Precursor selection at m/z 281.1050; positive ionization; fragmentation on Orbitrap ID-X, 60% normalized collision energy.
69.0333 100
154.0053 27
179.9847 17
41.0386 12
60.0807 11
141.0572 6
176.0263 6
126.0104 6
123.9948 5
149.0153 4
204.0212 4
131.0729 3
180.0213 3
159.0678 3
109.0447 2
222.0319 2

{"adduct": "[M+H]+", "candidate_formulas": "C13H17N2O3P (+0.2 ppm), C14H17ClN2O2 (-0.5 ppm), C8H12N10S (+3.6 ppm), C11H18ClFN2O3 (-4.6 ppm); 15 CHNOPSFCl formulas within 5 ppm", "formula": "C14H17ClN2O2", "smiles": "CC(C)NC(=O)c1ccc(Cl)cc1NC(=O)C1CC1"}
